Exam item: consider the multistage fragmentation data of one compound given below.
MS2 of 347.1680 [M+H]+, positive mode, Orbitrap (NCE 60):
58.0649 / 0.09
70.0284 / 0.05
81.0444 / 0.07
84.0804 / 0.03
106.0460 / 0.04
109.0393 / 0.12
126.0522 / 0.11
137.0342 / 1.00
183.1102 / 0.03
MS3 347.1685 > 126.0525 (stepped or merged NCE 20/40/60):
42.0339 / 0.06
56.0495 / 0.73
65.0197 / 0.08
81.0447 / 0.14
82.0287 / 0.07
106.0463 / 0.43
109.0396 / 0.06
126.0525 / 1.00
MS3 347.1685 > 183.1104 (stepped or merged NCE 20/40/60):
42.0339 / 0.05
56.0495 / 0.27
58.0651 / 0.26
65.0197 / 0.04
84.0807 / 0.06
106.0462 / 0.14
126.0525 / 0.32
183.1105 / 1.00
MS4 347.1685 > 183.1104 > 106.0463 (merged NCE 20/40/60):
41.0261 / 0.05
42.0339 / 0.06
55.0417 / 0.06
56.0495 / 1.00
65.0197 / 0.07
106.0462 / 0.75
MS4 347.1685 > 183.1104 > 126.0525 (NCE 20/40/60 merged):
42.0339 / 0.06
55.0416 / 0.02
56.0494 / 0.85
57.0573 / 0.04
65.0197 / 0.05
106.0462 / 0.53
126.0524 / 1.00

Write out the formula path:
C15H22F3N4O2+ -(C11H15N3O2)-> C4H7F3N+
C15H22F3N4O2+ -(C8H8N2O2)-> C7H14F3N2+ -(C3H8FN)-> C4H6F2N+
C15H22F3N4O2+ -(C8H8N2O2)-> C7H14F3N2+ -(C3H7N)-> C4H7F3N+
Give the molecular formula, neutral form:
C15H21F3N4O2
Give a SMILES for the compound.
CCOc1ncccc1NC(=O)N1CCN(CC(F)(F)F)C(C)C1
